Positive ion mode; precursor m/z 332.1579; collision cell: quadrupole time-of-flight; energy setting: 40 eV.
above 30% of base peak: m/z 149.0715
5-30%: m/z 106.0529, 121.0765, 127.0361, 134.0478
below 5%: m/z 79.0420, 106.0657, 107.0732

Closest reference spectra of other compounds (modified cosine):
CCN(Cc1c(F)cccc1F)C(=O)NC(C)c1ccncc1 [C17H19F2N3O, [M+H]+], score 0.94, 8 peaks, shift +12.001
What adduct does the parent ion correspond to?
[M+H]+
Theoretical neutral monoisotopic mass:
331.1496
Elemental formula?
C18H19F2N3O
Known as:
3-cyclopropyl-3-[(2,4-difluorophenyl)methyl]-1-[1-(pyridin-4-yl)ethyl]urea
Write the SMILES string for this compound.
CC(NC(=O)N(Cc1ccc(F)cc1F)C1CC1)c1ccncc1
